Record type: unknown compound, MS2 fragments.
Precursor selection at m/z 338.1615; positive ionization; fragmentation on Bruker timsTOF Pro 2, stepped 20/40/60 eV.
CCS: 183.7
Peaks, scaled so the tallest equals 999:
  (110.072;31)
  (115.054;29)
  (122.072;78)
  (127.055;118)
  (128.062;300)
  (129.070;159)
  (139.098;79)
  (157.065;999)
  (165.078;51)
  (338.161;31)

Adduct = [M+H]+
Formula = C18H19N5O2
Smiles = O=C(NCc1nnc2n1CCC2)NC(c1ccccc1)c1ccco1
